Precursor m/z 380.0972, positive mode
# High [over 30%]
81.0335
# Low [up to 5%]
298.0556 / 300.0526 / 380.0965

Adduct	[M+H]+
Neutral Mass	379.0895
Formula	C17H22BrN3O2
Precursor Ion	C17H23BrN3O2+
Groups	amide, furan, pyrazole, aryl bromide
Name	4-bromo-N-cyclopentyl-N-[(furan-2-yl)methyl]-3-(propan-2-yl)-1H-pyrazole-5-carboxamide
Smiles	CC(C)c1n[nH]c(C(=O)N(Cc2ccco2)C2CCCC2)c1Br
Instrument	Bruker timsTOF Pro 2
Collision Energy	20 eV
Ccs	181.2
